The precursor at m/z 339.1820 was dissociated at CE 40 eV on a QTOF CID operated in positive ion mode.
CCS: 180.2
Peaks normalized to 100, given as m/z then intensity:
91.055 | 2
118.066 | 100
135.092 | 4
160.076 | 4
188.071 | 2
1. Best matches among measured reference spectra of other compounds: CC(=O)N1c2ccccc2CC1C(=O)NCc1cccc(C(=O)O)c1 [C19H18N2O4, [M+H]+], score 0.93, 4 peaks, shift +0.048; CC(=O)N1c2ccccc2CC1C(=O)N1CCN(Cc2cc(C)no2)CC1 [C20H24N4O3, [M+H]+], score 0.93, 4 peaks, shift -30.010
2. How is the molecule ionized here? [M+H]+
3. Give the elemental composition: C19H22N4O2
4. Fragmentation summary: 160.076 C10H10NO+, 135.092 C8H11N2+, 118.066 C8H8N+
5. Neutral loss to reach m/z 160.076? C9H13N3O
6. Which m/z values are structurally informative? 91.055 = benzyl/tropylium
7. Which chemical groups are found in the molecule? amide, benzene ring, pyrrolidine, pyrazole
8. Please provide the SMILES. CC(=O)N1c2ccccc2CC1C(=O)N1CCCC1c1cnn(C)c1
